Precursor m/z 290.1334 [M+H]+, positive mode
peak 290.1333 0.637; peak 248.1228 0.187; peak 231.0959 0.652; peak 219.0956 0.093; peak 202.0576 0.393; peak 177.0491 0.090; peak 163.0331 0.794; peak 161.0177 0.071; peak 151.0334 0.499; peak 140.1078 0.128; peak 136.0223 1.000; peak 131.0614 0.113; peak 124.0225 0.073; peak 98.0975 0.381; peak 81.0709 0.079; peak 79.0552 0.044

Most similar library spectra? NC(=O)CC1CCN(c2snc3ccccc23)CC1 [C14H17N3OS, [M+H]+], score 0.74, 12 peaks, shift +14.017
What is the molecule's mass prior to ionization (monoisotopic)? 289.1249
Which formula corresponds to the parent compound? C15H19N3OS
Main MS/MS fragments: 248.1228 C13H18N3S+; 231.0959 C13H15N2S+; 202.0576 C11H10N2S+; 163.0331 C8H7N2S+; 151.0334 C7H7N2S+; 140.1078 C8H14NO+; 136.0223 C7H6NS+; 98.0975 C6H12N+
Candidate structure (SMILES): CC(=O)NCC1CCN(c2snc3ccccc23)CC1
MS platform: Bruker timsTOF Pro 2
Energy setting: 40 eV
CCS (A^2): 166.8
